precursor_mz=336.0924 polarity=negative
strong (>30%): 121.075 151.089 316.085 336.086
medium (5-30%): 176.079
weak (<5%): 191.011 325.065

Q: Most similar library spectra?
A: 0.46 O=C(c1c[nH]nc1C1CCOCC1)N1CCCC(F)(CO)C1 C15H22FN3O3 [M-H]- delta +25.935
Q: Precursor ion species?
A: [M-H]-
Q: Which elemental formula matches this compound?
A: C16H17ClFN3O2
Q: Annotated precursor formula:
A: C16H16ClFN3O2-
Q: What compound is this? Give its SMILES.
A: O=C(NCc1c(F)cccc1Cl)C1CCCOC1c1ncc[nH]1
Q: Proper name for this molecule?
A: (2R,3R)-N-[(2-chloro-6-fluorophenyl)methyl]-2-(1H-imidazol-2-yl)oxane-3-carboxamide
Q: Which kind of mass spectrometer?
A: Bruker timsTOF Pro 2
Q: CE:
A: 20/40 eV combined
Q: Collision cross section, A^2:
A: 194.4
